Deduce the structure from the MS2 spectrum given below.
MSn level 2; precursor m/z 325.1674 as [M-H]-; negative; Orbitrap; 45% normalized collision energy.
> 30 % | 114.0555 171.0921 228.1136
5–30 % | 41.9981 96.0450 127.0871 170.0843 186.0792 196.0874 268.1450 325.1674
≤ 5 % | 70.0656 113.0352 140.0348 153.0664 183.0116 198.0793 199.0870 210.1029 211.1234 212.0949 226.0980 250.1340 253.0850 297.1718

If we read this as [M-H]-, the neutral should be 325.1674 + 1.0073 = 326.1747 Da.
How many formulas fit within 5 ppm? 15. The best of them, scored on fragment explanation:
C10H24ClFN8O +0.3 ppm, 76%
C9H24FN8O2P +0.9 ppm, 98%
C18H22N4O2 +1.2 ppm, 98%
Rather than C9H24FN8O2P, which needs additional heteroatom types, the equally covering C18H22N4O2 is selected (+1.2 ppm, RDBE 10).
Observed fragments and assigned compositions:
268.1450 C16H18N3O-, loss of C2H3NO
228.1136 C13H14N3O-, loss of C5H7NO
171.0921 C11H11N2-, loss of C7H10N2O2
127.0871 C6H11N2O-, loss of C12H10N2O
96.0450 C5H6NO-, loss of C13H15N3O
Fragment-to-structure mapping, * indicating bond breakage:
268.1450 *CN(CC(*)C)C(=O)c1nc(-c2cccc(C)c2)[nH]c1C
171.0921 *c1nc(-c2cccc(C)c2)[nH]c1C
127.0871 *N1CC(=O)N(C)C(C)C1
Best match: Cc1cccc(-c2nc(C(=O)N3CC(=O)N(C)C(C)C3)c(C)[nH]2)c1 [C18H22N4O2]
